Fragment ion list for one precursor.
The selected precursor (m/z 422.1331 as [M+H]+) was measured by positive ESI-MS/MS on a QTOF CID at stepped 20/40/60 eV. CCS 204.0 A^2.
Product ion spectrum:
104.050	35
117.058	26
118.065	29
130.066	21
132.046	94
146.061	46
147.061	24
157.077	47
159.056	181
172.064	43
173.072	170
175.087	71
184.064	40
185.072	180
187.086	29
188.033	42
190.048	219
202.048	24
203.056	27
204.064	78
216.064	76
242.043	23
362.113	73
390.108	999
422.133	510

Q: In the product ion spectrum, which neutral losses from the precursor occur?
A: CH4O (methanol) to 390.108
Q: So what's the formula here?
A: C20H18F3N3O4
Q: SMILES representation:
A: COCc1nc2cc(NC3CCN(c4cccc(OC(F)(F)F)c4)C3=O)ccc2o1
